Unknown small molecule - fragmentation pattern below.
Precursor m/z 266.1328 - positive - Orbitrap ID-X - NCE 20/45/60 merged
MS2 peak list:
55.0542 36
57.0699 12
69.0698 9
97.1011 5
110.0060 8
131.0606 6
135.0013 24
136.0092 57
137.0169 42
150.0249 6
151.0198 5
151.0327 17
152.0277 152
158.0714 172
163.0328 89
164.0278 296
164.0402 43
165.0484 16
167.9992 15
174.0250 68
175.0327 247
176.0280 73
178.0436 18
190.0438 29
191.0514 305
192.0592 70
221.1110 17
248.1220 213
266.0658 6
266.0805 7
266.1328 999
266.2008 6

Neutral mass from [M+H]+: 266.1328 - 1.0073 = 265.1255 Da.
9 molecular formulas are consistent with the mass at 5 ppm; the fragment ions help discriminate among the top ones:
C13H19N3OS +2.4 ppm, 99%
C8H14F3N7 -2.8 ppm, 11%
C10H17F6N -3.8 ppm, 9%
C12H21ClFNO2 +3.9 ppm, 64%
C11H21FNO3P +4.6 ppm, 38%
Fragment-based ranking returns C13H19N3OS; error = +2.4 ppm, RDBE = 6.
Fragment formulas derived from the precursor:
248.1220 C13H18N3S+, loss of water (H2O)
192.0592 C9H10N3S+, loss of C4H10O
176.0280 C8H6N3S+, loss of C5H14O
175.0327 C9H7N2S+, loss of C4H13NO
164.0278 C7H6N3S+, loss of C6H14O
163.0328 C8H7N2S+, loss of C5H13NO
152.0277 C6H6N3S+, loss of C7H14O
Assigned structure CC(C)(C)CC(O)CNc1ncnc2ccsc12; molecular formula C13H19N3OS.
